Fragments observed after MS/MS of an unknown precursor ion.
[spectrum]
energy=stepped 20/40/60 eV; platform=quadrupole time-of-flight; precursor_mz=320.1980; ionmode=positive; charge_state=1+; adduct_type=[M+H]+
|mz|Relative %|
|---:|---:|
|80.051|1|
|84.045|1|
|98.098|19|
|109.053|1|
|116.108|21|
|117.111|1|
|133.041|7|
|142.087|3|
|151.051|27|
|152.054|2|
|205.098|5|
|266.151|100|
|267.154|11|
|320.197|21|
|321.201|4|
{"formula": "C17H25N3O3", "groups": "urea, pyridine, morpholine", "smiles": "CC1CN(C(=O)NCc2ccnc(OCC3CC3)c2)CC(C)O1", "name": "(2R,6S)-N-{[2-(cyclopropylmethoxy)pyridin-4-yl]methyl}-2,6-dimethylmorpholine-4-carboxamide"}
